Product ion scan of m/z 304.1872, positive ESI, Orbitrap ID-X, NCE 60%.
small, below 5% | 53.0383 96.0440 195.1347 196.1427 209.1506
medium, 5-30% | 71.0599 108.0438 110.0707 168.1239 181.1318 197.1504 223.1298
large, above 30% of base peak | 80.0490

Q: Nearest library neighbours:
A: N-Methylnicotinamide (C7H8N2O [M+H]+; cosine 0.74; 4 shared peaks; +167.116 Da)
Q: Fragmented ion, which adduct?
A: [M+H]+
Q: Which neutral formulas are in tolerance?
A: C19H23F2N (+0.2 ppm), C9H21F4N7 (+1.5 ppm), C14H21N7O (-2.8 ppm); 7 CHNOPSFCl formulas within 5 ppm
Q: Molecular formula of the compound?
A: C14H21N7O
Q: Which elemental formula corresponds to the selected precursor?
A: C14H22N7O+
Q: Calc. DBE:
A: 8
Q: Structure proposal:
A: CN(C)c1nc(CNC(=O)Cn2cccc2)nc(N(C)C)n1
